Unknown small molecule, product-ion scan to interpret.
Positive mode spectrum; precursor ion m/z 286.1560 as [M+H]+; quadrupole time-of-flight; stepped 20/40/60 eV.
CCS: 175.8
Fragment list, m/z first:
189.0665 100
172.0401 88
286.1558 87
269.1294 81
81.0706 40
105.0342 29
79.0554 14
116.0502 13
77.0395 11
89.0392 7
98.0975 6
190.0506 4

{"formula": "C16H19N3O2", "smiles": "NC1CCC(NC(=O)c2cc(-c3ccccc3)on2)CC1"}
